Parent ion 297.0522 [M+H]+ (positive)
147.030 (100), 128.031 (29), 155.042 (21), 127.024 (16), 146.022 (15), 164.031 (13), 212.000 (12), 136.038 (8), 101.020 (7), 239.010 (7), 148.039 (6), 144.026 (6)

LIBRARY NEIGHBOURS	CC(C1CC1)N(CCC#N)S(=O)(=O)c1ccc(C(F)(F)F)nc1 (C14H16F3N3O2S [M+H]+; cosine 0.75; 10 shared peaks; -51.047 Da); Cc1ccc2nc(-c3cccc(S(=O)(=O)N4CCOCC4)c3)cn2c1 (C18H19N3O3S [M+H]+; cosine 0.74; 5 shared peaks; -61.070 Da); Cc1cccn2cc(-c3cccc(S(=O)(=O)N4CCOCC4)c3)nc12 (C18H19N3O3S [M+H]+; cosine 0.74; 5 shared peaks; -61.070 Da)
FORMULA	C10H11F3N2O3S
SMILES	COC1CN(S(=O)(=O)c2ccc(C(F)(F)F)nc2)C1
NAME	5-[(3-methoxyazetidin-1-yl)sulfonyl]-2-(trifluoromethyl)pyridine
INSTRUMENT	Bruker timsTOF Pro 2
COLLISION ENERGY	40 eV
CCS	159.8
